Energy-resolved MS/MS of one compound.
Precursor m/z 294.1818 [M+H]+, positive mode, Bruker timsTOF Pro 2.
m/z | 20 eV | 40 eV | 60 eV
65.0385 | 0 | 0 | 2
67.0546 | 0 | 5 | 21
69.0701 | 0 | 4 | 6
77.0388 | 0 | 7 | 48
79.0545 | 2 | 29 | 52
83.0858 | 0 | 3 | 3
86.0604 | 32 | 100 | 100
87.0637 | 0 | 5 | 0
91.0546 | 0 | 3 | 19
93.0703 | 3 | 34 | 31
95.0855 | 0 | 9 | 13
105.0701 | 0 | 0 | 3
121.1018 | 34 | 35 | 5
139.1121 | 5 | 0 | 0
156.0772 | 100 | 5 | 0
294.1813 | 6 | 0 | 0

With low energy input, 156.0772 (C6H10N3O2+) is the prominent product ion; with high energy input, 86.0604 (C4H8NO+) is.
Fragments: 156.0772 C6H10N3O2+; 121.1018 C9H13+; 95.0855 C7H11+; 93.0703 C7H9+; 91.0546 C7H7+; 86.0604 C4H8NO+; 79.0545 C6H7+; 77.0388 C6H5+
Formula: C15H23N3O3
Smiles: O=C(CCC1CCCCC1)N1CCOCC1c1ncon1
